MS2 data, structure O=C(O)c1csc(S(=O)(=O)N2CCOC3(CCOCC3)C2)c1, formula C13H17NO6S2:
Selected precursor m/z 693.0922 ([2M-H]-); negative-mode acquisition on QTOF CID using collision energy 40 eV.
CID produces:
big peaks (30-100%): 220.0646 [C8H14NO4S-]
mid-size peaks (5-30%): 302.0525 [C12H16NO4S2-], 80.9804 [C4HS-]
small peaks (0-5%): 238.0901
Collision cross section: 245.9
